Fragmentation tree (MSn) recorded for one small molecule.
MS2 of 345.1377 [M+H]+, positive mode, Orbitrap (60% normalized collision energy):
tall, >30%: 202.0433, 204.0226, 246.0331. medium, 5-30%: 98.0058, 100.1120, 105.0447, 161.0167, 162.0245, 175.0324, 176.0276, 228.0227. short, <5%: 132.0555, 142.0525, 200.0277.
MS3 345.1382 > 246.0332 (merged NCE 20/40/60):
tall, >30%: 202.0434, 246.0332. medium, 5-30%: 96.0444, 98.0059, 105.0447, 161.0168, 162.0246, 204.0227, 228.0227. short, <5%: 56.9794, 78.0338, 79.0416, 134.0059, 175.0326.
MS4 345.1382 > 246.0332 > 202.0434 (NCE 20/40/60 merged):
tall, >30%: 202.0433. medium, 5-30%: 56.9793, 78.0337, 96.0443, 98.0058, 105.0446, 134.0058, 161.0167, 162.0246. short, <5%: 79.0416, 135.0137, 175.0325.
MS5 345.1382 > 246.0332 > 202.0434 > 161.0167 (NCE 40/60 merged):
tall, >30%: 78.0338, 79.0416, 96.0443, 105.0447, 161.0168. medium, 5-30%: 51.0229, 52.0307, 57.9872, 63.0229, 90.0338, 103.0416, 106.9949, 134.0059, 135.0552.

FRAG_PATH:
C17H21N4O2S+ -(C6H13N)-> C11H8N3O2S+ -(CO2)-> C10H8N3S+ -(C2H3N)-> C8H5N2S+
formula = C17H20N4O2S
smiles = CC(=O)Nc1c(-c2ccccn2)nsc1C(=O)N1CCC(C)CC1
name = N-[5-(4-METHYLPIPERIDINE-1-CARBONYL)-3-(PYRIDIN-2-YL)-1,2-THIAZOL-4-YL]ACETAMIDE
